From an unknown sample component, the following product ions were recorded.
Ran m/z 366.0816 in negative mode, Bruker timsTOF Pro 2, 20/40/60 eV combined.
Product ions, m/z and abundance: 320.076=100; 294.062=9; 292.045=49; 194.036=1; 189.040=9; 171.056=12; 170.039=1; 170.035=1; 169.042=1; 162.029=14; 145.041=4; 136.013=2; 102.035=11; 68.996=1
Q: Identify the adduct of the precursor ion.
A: [M+HCOO]-
Q: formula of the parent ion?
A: C15H11F3N5O3-
Q: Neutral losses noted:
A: CH2O2 (formic acid from the adduct) to 320.076, C3H6O2 (C3H6O2 (methyl acetate or propionic acid)) to 292.045
Q: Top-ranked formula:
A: C14H10F3N5O
Q: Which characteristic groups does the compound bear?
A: amide, nitrile, benzene ring, trifluoromethyl
Q: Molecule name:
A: 3-[3-(trifluoromethyl)-5H,6H,7H,8H-[1,2,4]triazolo[4,3-a]pyrazine-7-carbonyl]benzonitrile
Q: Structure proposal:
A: c1(C(=O)N2CCn3c(nnc3C(F)(F)F)C2)cccc(C#N)c1
